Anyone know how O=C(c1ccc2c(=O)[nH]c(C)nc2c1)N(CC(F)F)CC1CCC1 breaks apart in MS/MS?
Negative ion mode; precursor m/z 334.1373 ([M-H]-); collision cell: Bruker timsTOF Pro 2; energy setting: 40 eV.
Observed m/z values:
- +++ 30-100%: 158.0484; 306.1056; 225.0544; 266.0934; 294.1245; 184.0518; 224.0829; 286.0993
- ++ 5-30%: 334.1368; 197.0592; 314.1304; 252.1142; 238.0985; 183.0522; 264.0578; 236.0824; 223.0879
- + 0-5%: 223.0755; 186.0437; 214.0624
